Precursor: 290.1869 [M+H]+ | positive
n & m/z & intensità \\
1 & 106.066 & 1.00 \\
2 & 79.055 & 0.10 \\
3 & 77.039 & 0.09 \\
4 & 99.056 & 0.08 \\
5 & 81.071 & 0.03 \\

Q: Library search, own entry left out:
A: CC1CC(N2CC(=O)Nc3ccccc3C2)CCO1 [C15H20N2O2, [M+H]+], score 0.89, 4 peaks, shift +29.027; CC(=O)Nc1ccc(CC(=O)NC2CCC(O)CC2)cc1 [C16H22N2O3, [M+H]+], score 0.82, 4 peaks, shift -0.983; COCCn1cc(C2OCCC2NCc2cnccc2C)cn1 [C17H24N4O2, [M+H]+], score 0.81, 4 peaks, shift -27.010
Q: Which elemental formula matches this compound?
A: C16H23N3O2
Q: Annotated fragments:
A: 106.066 C7H8N+; 99.056 C4H7N2O+; 79.055 C6H7+; 77.039 C6H5+
Q: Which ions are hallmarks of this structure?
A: 77.039 = phenyl
Q: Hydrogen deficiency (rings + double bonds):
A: 7
Q: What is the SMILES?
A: CC(C)CCC(=O)Nc1ccccc1CN1CCNC1=O
Q: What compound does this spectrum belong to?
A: 4-methyl-N-{2-[(2-oxoimidazolidin-1-yl)methyl]phenyl}pentanamide
Q: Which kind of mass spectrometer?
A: Bruker timsTOF Pro 2
Q: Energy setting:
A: 60 eV
Q: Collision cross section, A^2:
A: 170.8
